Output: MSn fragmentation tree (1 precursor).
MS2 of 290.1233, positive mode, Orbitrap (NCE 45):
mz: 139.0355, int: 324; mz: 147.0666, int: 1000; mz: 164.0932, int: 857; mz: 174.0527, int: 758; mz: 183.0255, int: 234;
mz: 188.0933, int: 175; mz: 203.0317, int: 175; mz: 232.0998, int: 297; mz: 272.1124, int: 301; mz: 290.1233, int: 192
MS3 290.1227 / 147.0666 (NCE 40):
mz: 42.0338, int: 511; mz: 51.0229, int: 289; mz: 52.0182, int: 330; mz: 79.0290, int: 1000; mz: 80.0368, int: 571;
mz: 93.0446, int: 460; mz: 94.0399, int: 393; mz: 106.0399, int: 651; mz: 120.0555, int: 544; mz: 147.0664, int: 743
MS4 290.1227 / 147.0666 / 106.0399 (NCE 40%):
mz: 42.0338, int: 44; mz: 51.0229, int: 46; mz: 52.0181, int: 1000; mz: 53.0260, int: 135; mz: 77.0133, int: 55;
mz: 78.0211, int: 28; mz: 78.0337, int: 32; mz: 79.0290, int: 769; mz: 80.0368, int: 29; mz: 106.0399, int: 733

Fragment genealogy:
C11H15F3N5O+, minus C4H8F3NO gives C7H7N4+, minus C2H3N gives C5H4N3+
Adduct	[M+H]+
Formula	C11H14F3N5O
Smiles	Cc1nc(NC(CO)CC(F)(F)F)c2cnn(C)c2n1
